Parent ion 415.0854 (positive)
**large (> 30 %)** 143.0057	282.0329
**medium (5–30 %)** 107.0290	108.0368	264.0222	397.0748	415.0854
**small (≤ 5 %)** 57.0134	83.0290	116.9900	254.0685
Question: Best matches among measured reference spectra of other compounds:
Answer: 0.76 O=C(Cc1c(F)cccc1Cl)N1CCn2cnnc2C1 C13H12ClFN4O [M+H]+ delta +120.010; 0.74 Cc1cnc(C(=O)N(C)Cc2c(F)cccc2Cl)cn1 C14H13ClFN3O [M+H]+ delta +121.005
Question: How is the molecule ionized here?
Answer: [M+H]+
Question: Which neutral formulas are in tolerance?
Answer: C21H16ClFN2O4 (-0.3 ppm), C15H16F5N2O4P (+3.2 ppm), C13H14F4N4O7 (-4.2 ppm); 134 CHNOPSFCl formulas within 5 ppm
Question: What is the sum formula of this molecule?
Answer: C21H16ClFN2O4
Question: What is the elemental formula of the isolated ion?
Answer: C21H17ClFN2O4+
Question: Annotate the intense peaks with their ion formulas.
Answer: 397.0748 C21H15ClFN2O3+; 264.0222 C13H8ClFNO2+; 143.0057 C7H5ClF+
Question: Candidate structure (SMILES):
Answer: c1ccc(F)c(Cn2cccc(C(=O)Nc3ccc4c(c3)OCCO4)c2=O)c1Cl
Question: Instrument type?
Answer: Orbitrap ID-X, MSn scans merged into one pseudo-MS2
Question: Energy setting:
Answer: merged NCE 20/30/40/60
